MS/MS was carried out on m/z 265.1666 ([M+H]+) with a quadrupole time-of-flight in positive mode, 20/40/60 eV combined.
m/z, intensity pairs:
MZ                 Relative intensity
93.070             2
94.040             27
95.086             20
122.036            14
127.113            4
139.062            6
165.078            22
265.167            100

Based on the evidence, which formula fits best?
C13H20N4O2
Give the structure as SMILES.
CC1(C)C(NC(=O)c2nccnc2N)CC1(C)OC
Compound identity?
3-amino-N-(3-methoxy-2,2,3-trimethylcyclobutyl)pyrazine-2-carboxamide
